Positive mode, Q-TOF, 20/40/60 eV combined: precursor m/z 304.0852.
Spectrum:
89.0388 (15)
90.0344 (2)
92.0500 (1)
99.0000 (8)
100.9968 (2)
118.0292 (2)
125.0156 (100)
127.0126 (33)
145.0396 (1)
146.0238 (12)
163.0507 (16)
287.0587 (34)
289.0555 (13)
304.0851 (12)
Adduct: [M+H]+
Fragments: 287.0587 C15H12ClN2O2+, 163.0507 C8H7N2O2+, 146.0238 C8H4NO2+, 125.0156 C7H6Cl+, 89.0388 C7H5+
Formula: C15H14ClN3O2
Rdbe: 10
Name: 3-(carbamoylamino)-N-[(3-chlorophenyl)methyl]benzamide
Smiles: NC(=O)Nc1cccc(C(=O)NCc2cccc(Cl)c2)c1
